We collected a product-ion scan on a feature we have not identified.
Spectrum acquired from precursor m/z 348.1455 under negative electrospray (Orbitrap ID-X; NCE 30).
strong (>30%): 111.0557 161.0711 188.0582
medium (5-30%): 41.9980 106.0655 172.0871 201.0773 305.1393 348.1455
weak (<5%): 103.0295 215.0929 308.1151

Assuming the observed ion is [M-H]-, M is 348.1455 + 1.0073 = 349.1528 Da.
Q: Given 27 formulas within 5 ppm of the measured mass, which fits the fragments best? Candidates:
C19H19N5O2 -3.1 ppm, 99%
C10H21FN9O2P -3.5 ppm, 90%
C11H21ClFN9O -4.0 ppm, 82%
Fragment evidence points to C19H19N5O2; deviation -3.1 ppm, 13 rings plus double bonds.
Fragments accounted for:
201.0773 C10H9N4O-, loss of C9H9NO
106.0655 C7H8N-, loss of C12H10N4O2
41.9980 CNO-, loss of C18H18N4O; cyanate
In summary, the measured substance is c1ccc(-c2nn(CC(=O)Nc3ccccc3C)c(=O)n2C2CC2)cn1, of composition C19H19N5O2.
